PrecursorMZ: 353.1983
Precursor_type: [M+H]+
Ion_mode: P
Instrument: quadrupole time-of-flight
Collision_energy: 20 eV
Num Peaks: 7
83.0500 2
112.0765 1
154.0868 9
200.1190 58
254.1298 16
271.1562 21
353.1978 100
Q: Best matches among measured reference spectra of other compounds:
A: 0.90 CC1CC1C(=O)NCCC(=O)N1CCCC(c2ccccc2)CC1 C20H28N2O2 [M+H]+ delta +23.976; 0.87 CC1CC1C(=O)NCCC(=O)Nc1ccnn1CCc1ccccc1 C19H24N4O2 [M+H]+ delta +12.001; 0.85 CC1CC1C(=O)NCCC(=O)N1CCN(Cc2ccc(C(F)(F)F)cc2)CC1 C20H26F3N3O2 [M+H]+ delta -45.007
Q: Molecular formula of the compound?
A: C20H24N4O2
Q: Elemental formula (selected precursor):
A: C20H25N4O2+
Q: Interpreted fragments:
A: 271.1562 C15H19N4O+, 254.1298 C15H16N3O+, 200.1190 C12H14N3+, 154.0868 C8H12NO2+
Q: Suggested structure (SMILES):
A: CC1CC1C(=O)NCCC(=O)Nc1c2c(nn1-c1ccccc1)CCC2
